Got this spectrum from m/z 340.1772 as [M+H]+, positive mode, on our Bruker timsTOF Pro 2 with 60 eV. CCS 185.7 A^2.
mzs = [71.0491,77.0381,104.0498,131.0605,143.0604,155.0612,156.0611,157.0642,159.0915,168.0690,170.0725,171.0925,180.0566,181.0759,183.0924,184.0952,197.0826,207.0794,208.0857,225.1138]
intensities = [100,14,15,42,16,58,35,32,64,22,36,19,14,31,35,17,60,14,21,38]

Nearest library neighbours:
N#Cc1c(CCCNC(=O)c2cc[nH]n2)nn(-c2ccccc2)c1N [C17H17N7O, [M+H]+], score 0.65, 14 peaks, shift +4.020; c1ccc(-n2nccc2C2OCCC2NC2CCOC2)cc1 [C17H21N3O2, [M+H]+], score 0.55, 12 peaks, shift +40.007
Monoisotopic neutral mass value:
339.1695
Write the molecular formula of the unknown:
C18H21N5O2
Indicative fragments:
77.0381 = phenyl
What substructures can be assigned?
amide, nitrile, benzene ring, pyrazole
Annotated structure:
N#Cc1c(CCCNC(=O)C2CCCO2)nn(-c2ccccc2)c1N
